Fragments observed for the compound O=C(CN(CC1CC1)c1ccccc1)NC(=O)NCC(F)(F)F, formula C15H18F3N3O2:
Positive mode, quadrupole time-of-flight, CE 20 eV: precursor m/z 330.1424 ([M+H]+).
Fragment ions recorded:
mz_array = [106.0655,118.0657,160.1126,161.0714,163.0869,177.0664,183.0374,189.0666,205.1337,231.1134,268.0915,276.0951,288.0965,330.1429]
intensity_array = [77,55,879,73,26,86,51,209,44,999,119,26,32,93]
assignment = ["C7H8N+","C8H8N+","C11H14N+","C9H9N2O+","C9H11N2O+","C9H9N2O2+","C5H6F3N2O2+","C10H9N2O2+","C12H17N2O+","C13H15N2O2+","C12H12F2N3O2+","C11H13F3N3O2+","C12H13F3N3O2+","C15H19F3N3O2+"]
CCS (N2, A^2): 174.6
